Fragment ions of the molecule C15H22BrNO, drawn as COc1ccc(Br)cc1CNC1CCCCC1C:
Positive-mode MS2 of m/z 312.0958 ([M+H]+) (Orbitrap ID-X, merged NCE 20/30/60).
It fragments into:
312.0958	25	C15H23BrNO+
198.9752	100	C8H8BrO+
186.9750	4	C7H8BrO+
170.9802	5	C7H8Br+
168.9645	44	C7H6Br+
120.0567	4	C8H8O+
92.0617	10	C7H8+
91.0539	4	C7H7+
90.0460	11	C7H6+
89.0382	3	C7H5+
55.0540	4	C4H7+
